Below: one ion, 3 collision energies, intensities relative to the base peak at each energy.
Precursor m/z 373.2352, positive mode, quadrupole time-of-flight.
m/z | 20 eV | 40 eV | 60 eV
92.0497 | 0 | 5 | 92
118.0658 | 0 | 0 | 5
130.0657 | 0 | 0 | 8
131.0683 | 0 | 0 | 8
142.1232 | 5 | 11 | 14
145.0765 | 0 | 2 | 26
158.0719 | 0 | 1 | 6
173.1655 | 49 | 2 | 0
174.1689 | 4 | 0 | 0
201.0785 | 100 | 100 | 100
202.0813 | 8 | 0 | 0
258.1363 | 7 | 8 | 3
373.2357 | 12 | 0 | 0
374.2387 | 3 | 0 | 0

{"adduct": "[M+H]+", "fragments": "201.0785 C10H9N4O+, 173.1655 C9H21N2O+, 142.1232 C8H16NO+, 92.0497 C6H6N+", "formula": "C19H28N6O2", "smiles": "Cc1ccnc(-n2nccc2NC(=O)N(C)CCN2CC(C)OC(C)C2)c1"}
